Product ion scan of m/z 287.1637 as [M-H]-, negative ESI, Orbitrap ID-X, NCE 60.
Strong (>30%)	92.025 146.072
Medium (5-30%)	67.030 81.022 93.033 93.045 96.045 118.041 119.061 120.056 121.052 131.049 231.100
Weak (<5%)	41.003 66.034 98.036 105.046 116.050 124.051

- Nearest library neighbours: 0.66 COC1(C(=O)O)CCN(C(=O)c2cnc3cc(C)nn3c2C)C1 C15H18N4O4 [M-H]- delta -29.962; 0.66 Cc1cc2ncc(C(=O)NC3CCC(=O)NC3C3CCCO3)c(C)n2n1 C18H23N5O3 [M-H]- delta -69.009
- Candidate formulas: C11H21FN6O2 (-0.1 ppm), C13H24F4O2 (-0.9 ppm), C12H25N4O2P (-1.9 ppm), C14H20N6O (+3.9 ppm), C8H22F2N6O3 (-4.1 ppm); 8 CHNOPSFCl formulas within 5 ppm
- Give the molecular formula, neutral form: C14H20N6O
- Functional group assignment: amide, pyrazole
- Which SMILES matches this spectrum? CC1(C)CC(N(C)C(=O)c2n[nH]nc2-c2ccnn2C)C1
